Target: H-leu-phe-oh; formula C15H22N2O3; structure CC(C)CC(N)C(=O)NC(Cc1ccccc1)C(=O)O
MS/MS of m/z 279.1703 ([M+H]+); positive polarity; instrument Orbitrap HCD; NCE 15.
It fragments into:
86.096 100 C5H12N+
120.081 4 C8H10N+
166.086 18 C9H12NO2+
279.171 10 C15H23N2O3+
